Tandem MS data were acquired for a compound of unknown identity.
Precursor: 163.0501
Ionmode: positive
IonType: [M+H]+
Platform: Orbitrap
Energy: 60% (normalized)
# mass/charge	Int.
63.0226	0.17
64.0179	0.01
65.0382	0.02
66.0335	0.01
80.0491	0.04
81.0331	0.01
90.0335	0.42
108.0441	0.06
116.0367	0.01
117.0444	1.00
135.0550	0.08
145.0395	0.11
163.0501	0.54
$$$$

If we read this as [M+H]+, the neutral should be 163.0501 - 1.0073 = 162.0428 Da.
Searching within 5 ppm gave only C8H6N2O2 (-0.6 ppm, RDBE 7), so the assignment is unambiguous.
Fragment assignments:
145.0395 C8H5N2O+, loss of water (H2O)
135.0550 C7H7N2O+, loss of carbon monoxide (CO)
117.0444 C7H5N2+, loss of formic acid (or H2O + CO) (CH2O2)
Which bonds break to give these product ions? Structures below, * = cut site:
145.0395 *C(=O)c1c[nH]c2cccnc12
117.0444 *c1c[nH]c2cccnc12
Our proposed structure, O=C(O)c1c[nH]c2cccnc12, matches the formula C8H6N2O2.
